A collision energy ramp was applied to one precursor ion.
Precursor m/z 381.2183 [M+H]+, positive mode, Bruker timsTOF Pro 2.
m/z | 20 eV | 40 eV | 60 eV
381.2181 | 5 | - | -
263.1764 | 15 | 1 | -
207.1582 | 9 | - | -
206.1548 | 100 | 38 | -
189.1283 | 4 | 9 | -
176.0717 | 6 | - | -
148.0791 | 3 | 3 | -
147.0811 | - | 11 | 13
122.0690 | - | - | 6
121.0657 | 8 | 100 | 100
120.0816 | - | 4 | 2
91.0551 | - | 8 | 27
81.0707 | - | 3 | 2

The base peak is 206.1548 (C13H20NO+) when the collision energy is low and 121.0657 (C8H9O+) when it is high.
Predicted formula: C23H28N2O3. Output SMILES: COc1ccc(C2CCCCCN2C(=O)CNC(=O)Cc2ccccc2)cc1. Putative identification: N-{2-[2-(4-methoxyphenyl)azepan-1-yl]-2-oxoethyl}-2-phenylacetamide.
